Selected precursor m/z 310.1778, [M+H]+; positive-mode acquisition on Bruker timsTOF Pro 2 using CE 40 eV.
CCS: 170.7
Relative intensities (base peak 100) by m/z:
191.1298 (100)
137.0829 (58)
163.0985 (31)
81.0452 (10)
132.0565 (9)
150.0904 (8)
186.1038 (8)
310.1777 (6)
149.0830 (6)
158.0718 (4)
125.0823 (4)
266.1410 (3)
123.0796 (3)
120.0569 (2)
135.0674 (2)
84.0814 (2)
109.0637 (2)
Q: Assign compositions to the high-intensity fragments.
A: 191.1298 C10H15N4+, 163.0985 C8H11N4+, 137.0829 C6H9N4+
Q: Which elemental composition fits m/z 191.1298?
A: C10H15N4+
Q: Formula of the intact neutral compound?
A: C16H19N7
Q: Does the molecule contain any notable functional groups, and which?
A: nitrile, pyridine, pyrrolidine, pyrimidine
Q: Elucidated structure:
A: CNc1cc(N2CCCC2CNc2cccc(C#N)n2)ncn1
